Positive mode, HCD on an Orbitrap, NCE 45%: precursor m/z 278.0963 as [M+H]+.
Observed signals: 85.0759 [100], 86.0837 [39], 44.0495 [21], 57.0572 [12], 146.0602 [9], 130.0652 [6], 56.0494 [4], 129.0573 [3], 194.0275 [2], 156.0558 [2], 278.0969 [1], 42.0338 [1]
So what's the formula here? C13H15N3O2S
Which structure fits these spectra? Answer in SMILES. O=S(=O)(c1cccc2cnccc12)N1CCNCC1
